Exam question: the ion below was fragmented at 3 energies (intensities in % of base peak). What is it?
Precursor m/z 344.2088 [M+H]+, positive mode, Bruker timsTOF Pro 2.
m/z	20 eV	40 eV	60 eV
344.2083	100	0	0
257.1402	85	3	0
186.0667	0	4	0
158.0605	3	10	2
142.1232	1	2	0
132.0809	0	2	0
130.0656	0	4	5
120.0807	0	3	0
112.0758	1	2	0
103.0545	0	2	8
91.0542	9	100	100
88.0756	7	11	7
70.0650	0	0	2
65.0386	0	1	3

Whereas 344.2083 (C18H26N5O2+) is the most intense fragment under gentle conditions, 91.0542 (C7H7+) prevails under harsh ones.
FRAGMENTS: 257.1402 C14H17N4O+, 91.0542 C7H7+, 88.0756 C4H10NO+
FORMULA: C18H25N5O2
SMILES: CC(C)(CNC(=O)c1cn(Cc2ccccc2)nn1)N1CCOCC1
NAME: 1-benzyl-N-[2-methyl-2-(morpholin-4-yl)propyl]-1H-1,2,3-triazole-4-carboxamide
